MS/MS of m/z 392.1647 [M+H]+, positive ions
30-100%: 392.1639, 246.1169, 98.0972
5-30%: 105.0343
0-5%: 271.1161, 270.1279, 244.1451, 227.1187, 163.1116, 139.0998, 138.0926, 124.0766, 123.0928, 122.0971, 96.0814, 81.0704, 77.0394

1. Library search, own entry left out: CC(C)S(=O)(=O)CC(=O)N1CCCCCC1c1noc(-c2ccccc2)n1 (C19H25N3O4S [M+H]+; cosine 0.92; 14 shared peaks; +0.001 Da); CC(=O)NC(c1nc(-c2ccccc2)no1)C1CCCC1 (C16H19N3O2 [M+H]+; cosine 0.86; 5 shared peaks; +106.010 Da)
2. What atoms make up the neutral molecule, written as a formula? C19H25N3O4S
3. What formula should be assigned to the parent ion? C19H26N3O4S+
4. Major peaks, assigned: 270.1279 C12H20N3O2S+, 246.1169 C11H20NO3S+, 244.1451 C14H18N3O+, 138.0926 C8H12NO+, 105.0343 C7H5O+, 98.0972 C6H12N+, 77.0394 C6H5+
5. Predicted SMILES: C1CCCCN(C(=O)CS(=O)(=O)CCC)C1c1noc(-c2ccccc2)n1
6. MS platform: Bruker timsTOF Pro 2
7. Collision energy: stepped 20/40/60 eV
8. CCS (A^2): 187.4
